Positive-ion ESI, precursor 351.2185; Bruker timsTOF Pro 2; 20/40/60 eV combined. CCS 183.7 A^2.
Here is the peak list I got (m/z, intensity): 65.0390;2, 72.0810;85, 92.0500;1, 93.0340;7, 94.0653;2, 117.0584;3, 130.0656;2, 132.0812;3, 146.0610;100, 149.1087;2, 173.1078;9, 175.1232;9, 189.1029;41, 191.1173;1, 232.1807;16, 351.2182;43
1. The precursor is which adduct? [M+H]+
2. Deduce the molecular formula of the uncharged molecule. C21H26N4O
3. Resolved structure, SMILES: c1ncccc1C1C(CN(C)C(C)c2nc3ccccc3o2)CCN1C
